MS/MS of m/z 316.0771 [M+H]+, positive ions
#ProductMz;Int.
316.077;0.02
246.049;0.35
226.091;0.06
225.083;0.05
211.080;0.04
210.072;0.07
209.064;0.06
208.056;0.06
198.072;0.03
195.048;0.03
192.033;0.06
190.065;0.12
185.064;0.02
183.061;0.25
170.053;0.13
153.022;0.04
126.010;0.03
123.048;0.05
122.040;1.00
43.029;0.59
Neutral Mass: 315.0687
Formula: C15H11ClFN5
Precursor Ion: C15H12ClFN5+
Smiles: Cc1cc(-c2nnc(N)nc2-c2ccc(F)cc2)cc(Cl)n1
Instrument: Orbitrap ID-X
Collision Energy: NCE 60%
